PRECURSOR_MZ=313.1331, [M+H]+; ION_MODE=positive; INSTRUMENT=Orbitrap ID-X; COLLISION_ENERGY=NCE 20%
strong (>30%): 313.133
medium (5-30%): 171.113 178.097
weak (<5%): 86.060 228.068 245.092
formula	C13H20N4O3S
smiles	COc1ccnc(N2CCC(N(C)S(=O)(=O)C3CC3)C2)n1
